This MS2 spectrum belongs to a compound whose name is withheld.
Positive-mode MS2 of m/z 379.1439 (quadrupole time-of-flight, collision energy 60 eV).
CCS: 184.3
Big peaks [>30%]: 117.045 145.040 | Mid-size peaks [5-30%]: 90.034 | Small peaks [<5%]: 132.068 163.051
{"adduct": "[M+H]+", "formula": "C17H22N4O4S", "smiles": "O=C(c1cn2ccccc2n1)N1CCCC(S(=O)(=O)N2CCOCC2)C1"}
